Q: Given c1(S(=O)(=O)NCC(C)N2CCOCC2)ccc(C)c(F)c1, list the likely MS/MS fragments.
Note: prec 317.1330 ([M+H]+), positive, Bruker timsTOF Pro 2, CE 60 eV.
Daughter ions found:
* [83.0293,32]
* [84.0808,2] (C5H10N+)
* [88.0758,2] (C4H10NO+)
* [89.0387,3] (C7H5+)
* [109.0451,100] (C7H6F+)
* [114.0919,6] (C6H12NO+)
* [128.1076,4] (C7H14NO+)
* [137.0510,2]
